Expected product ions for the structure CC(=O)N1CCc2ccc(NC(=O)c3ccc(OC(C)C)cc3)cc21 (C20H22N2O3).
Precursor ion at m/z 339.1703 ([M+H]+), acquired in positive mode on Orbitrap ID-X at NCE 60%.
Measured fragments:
strong (>30%): 121.0282
medium (5-30%): 177.1022 135.0915
weak (<5%): 161.0708 136.0755 133.0758 111.0438
